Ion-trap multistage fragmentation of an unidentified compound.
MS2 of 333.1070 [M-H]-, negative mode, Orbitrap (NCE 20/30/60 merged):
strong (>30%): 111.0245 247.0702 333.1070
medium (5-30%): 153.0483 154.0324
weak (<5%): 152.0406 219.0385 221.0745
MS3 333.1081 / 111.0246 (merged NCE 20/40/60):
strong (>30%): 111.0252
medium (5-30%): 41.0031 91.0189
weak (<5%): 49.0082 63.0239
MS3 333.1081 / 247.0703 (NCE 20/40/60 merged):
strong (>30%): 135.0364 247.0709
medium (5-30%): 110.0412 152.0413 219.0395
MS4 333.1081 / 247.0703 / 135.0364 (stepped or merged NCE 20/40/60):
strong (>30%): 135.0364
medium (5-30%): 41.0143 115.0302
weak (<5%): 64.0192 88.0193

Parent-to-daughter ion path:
C17H18FN2O2S-, minus C11H14N2OS gives C6H4FO-
C17H18FN2O2S-, minus C4H6O2 gives C13H12FN2S-
{"formula": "C17H19FN2O2S", "smiles": "C1CCc2nc(NC(=O)C(CC)Oc3ccc(F)cc3)sc2C1", "name": "2-(4-fluorophenoxy)-N-(4,5,6,7-tetrahydro-1,3-benzothiazol-2-yl)butanamide"}
